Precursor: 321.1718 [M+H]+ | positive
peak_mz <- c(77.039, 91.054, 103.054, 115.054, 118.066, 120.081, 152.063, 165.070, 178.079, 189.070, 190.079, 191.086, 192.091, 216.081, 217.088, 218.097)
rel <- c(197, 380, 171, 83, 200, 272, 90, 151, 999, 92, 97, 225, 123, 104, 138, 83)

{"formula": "C19H20N4O", "precursor_ion": "C19H21N4O+", "fragments": "218.097 C16H12N+, 217.088 C16H11N+, 216.081 C16H10N+, 120.081 C8H10N+, 118.066 C8H8N+, 103.054 C8H7+, 91.054 C7H7+, 77.039 C6H5+", "groups": "amide; primary amine; benzene ring; pyrazole", "smiles": "NCc1cccc(CNC(=O)C(c2ccccc2)n2cccn2)c1", "name": "N-{[3-(aminomethyl)phenyl]methyl}-2-phenyl-2-(1H-pyrazol-1-yl)acetamide", "instrument": "Bruker timsTOF Pro 2", "collision_energy": "60 eV", "ccs": "172.7"}
